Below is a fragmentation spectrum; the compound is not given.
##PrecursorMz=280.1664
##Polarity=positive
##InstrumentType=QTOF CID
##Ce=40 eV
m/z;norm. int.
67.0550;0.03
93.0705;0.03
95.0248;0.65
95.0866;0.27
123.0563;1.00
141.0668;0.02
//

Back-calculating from [M+H]+, 280.1664 - 1.0073 yields a neutral mass of 279.1591 Da.
10 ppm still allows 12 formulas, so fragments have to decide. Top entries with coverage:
C11H22FN3O4 -1.1 ppm, 100%
C12H26NO4P -2.9 ppm, 99%
C14H21N3O3 +3.0 ppm, 100%
C13H26ClNO3 -3.6 ppm, 82%
Result: C14H21N3O3 (+3.0 ppm, RDBE 6). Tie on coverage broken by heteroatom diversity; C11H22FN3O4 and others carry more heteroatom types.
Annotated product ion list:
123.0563 C6H7N2O+, loss of C8H15NO2
95.0866 C7H11+, loss of C7H11N3O3
95.0248 C4H3N2O+, loss of C10H19NO2
67.0550 C5H7+, loss of C9H15N3O3
Likely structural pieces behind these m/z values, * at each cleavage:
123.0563 *C(=O)c1cnn(CC)c1
95.0866 *C1CCCCCC1*
95.0248 *C(=O)c1cnn(*)c1
67.0550 *CCCCC*
Output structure CCn1cc(C(=O)NC2CCCCCC2C(=O)O)cn1, formula C14H21N3O3.
